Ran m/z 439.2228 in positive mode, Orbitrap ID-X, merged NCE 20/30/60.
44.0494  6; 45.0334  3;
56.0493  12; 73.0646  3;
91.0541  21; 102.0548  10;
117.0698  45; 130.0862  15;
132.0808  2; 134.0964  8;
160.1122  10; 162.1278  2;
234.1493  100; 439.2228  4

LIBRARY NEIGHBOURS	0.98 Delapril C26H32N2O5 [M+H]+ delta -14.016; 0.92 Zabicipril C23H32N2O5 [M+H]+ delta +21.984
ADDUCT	[M+H]+
FORMULA	C25H30N2O5
NAME	quinapril
SMILES	CCOC(=O)C(CCc1ccccc1)NC(C)C(=O)N1Cc2ccccc2CC1C(=O)O
